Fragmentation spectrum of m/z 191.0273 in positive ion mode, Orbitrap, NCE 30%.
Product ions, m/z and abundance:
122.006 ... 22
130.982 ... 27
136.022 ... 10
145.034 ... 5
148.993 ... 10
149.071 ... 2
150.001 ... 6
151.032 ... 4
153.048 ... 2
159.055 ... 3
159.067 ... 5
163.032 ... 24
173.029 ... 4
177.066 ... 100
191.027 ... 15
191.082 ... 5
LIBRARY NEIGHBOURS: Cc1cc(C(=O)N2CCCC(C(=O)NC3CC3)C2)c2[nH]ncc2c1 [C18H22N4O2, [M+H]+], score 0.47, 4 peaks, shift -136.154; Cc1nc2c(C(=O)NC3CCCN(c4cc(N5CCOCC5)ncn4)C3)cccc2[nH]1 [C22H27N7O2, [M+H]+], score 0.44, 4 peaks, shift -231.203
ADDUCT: [M+H-H2O]+
CANDIDATE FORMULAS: C9H8N2O2S (-0.3 ppm), C7H2F2N6 (-1.5 ppm), C9H5F5 (-2.7 ppm), C6H6F2N2O4 (+4.9 ppm); 6 CHNOPSFCl formulas within 5 ppm
FORMULA: C9H8N2O2S
